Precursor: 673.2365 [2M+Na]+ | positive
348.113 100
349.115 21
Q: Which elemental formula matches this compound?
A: C15H17F2N3O3
Q: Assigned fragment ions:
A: 348.113 C15H17F2N3NaO3+
Q: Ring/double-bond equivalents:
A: 8
Q: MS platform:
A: Bruker timsTOF Pro 2
Q: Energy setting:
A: 40 eV
Q: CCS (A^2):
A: 243.8
